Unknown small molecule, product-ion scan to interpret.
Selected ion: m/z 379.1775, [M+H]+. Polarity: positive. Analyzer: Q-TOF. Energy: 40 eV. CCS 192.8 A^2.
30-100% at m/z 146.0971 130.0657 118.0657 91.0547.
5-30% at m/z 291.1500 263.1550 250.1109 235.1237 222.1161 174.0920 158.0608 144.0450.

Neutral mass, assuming [M+H]+: 379.1775 - 1.0073 = 378.1702 Da.
Got 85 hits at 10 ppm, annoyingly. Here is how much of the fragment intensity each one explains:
C11H23FN10O2S -2.1 ppm, 82%
C12H24FN8O3P +2.4 ppm, 85%
C21H22N4O3 +2.7 ppm, 100%
C12H27N8O2PS -3.5 ppm, 82%
C11H20F2N10O3 +3.8 ppm, 88%
Fragment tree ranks C21H22N4O3 first (+2.7 ppm, RDBE 13).
MS2 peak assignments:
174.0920 C11H12NO+, loss of C10H11N3O2
158.0608 C10H8NO+, loss of C11H15N3O2
146.0971 C10H12N+, loss of C11H11N3O3
144.0450 C9H6NO+, loss of C12H17N3O2
130.0657 C9H8N+, loss of C12H15N3O3
118.0657 C8H8N+, loss of C13H15N3O3
91.0547 C7H7+, loss of C14H16N4O3
Rough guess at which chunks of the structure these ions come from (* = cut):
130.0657 *C(CC)N(*)c1ccccc1
91.0547 *c1cccc(C)c1
The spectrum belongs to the C21H22N4O3 compound CCC(C(=O)OC)N(C(=O)c1cn(-c2cccc(C)c2)nn1)c1ccccc1.
